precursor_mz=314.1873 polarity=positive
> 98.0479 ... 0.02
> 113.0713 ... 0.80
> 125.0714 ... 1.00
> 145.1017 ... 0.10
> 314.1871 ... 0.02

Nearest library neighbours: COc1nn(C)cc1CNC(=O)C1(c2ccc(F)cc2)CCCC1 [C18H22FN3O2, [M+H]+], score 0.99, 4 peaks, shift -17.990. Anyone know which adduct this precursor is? [M+H]+. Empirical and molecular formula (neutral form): C18H23N3O2. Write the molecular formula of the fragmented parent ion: C18H24N3O2+. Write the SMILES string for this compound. COc1nn(C)cc1CNC(=O)C1(c2cccc(C)c2)CCC1. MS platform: Bruker timsTOF Pro 2. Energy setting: 20 eV. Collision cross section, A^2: 178.3.
